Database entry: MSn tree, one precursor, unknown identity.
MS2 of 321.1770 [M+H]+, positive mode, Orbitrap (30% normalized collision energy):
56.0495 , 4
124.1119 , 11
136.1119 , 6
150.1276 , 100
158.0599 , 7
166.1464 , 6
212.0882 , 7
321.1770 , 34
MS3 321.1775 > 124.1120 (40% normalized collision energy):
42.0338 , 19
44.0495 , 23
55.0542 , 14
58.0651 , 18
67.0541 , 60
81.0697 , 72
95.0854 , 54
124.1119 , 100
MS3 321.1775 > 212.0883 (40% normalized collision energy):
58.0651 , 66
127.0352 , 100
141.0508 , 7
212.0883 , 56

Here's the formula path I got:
C18H23F2N2O+ -(C10H9F2NO)-> C8H14N+
C18H23F2N2O+ -(C7H11N)-> C11H12F2NO+
1. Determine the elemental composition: C18H22F2N2O
2. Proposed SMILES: O=C(Cc1ccc(F)cc1F)N1CC(N2CC3CCCC3C2)C1
